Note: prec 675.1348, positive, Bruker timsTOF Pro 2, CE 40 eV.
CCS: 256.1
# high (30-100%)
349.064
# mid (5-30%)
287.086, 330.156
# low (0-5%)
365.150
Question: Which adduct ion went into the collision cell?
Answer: [2M+Na]+
Question: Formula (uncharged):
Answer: C14H15FN2O4S
